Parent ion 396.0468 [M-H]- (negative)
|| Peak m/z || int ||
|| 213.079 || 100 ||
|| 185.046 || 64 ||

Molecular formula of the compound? C18H16BrN5O. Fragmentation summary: 213.079 C11H9N4O-; 185.046 C9H5N4O-. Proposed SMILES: CCn1c(=O)c2ccccc2n2c(CNc3ccccc3Br)nnc12. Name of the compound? 1-{[(2-bromophenyl)amino]methyl}-4-ethyl-4H,5H-[1,2,4]triazolo[4,3-a]quinazolin-5-one. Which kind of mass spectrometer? Bruker timsTOF Pro 2. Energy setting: 20/40/60 eV combined. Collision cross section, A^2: 182.2.
